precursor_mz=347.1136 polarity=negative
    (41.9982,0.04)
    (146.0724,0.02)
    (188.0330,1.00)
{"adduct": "[M-H]-", "candidate_formulas": "C17H15F3N4O (+3.1 ppm), C17H18F2N4S (-3.3 ppm), C11H26ClFN4OS2 (-3.4 ppm), C13H20F4O6 (+3.7 ppm); 47 CHNOPSFCl formulas within 5 ppm", "formula": "C17H15F3N4O", "fragments": "188.0330 C8H5F3NO-, 41.9982 CNO-", "smiles": "Cn1c(CCNC(=O)c2ccc(C(F)(F)F)cc2)nc2cccnc21", "name": "N-(2-{3-METHYL-3H-IMIDAZO[4,5-B]PYRIDIN-2-YL}ETHYL)-4-(TRIFLUOROMETHYL)BENZAMIDE", "instrument": "Orbitrap ID-X", "collision_energy": "NCE 20%"}
